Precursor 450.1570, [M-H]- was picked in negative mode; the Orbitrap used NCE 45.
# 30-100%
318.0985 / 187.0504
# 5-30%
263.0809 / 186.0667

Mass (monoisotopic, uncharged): 451.1644
Which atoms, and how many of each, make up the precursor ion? C26H20N5O3-
Write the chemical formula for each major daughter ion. 318.0985 C17H12N5O2-, 187.0504 C10H7N2O2-, 186.0667 C10H8N3O-
Peak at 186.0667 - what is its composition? C10H8N3O-
Going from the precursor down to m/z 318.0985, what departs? C9H8O
Best-fit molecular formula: C26H21N5O3
Ring/double-bond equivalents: 19
What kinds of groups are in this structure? amide; benzene ring; furan; pyrazole; pyrimidine
Annotated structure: O=C(CCc1ccccc1)Nc1cc(-c2ccco2)nn1-c1nc(=O)cc(-c2ccccc2)[nH]1
